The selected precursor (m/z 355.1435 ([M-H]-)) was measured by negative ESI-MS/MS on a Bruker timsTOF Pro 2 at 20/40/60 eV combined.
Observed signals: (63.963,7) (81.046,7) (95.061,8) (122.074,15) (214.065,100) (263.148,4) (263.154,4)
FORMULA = C15H24N4O4S
SMILES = COC1(CNC(=O)N2CCS(=O)(=O)CC2c2cnn(C)c2)CCC1
